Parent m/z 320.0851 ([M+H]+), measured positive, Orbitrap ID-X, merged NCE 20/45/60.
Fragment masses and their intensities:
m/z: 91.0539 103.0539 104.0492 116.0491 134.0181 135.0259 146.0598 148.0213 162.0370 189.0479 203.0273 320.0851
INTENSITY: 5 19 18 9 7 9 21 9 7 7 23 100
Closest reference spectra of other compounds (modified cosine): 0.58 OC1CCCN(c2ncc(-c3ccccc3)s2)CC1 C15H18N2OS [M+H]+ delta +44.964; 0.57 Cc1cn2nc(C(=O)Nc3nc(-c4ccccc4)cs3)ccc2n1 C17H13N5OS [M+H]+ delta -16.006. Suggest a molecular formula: C18H13N3OS. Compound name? 5-Phenyl-2-(4-phenyl-1,3-thiazol-2-yl)-2,4-dihydro-3H-pyrazol-3-one. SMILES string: c1ccccc1-c1cc(=O)n(-c2nc(-c3ccccc3)cs2)[nH]1.
